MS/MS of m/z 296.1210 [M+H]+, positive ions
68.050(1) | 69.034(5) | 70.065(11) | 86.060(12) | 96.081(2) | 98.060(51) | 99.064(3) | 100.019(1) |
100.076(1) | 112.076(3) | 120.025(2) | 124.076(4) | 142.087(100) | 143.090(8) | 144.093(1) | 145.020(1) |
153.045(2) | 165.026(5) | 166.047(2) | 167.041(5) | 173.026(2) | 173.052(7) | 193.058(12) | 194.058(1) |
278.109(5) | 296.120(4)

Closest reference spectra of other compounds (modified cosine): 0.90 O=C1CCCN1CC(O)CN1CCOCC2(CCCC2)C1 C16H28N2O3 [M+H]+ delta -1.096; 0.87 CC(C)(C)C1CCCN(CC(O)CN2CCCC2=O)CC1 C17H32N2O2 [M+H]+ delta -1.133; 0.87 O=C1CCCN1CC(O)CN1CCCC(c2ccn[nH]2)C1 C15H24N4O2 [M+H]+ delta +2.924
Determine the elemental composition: C14H15F2N3O2
Assign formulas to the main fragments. 193.058 C10H7F2N2+; 142.087 C7H12NO2+; 98.060 C5H8NO+; 86.060 C4H8NO+; 70.065 C4H8N+
Is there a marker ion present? 70.065 = pyrrolinium (proline/pyrrolidine immonium)
Functional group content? lactam; alcohol; aniline nitrogen; nitrile; benzene ring; aryl fluoride
Elucidated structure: N#Cc1cc(F)c(NCC(O)CN2CCCC2=O)c(F)c1
Identify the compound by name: 3,5-difluoro-4-{[2-hydroxy-3-(2-oxopyrrolidin-1-yl)propyl]amino}benzonitrile
MS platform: Bruker timsTOF Pro 2
CE: stepped 20/40/60 eV
Collision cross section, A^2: 165.6
